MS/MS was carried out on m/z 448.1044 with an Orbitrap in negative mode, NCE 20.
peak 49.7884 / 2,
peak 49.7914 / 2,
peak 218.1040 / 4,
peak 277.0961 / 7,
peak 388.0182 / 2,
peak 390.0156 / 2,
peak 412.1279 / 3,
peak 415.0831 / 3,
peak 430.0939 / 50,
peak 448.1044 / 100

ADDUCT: [M-H]-
FORMULA: C19H21Cl2N7O2
PRECURSOR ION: C19H20Cl2N7O2-
FRAGMENTS: 430.0939 C19H18Cl2N7O-; 415.0831 C19H17Cl2N6O-
NEUTRAL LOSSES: H2O (water) to 430.0939
NAME: JAK/HDAC-IN-1
SMILES: O=C(CCCCCn1cc(Nc2ncc(Cl)c(Nc3ccc(Cl)cc3)n2)cn1)NO
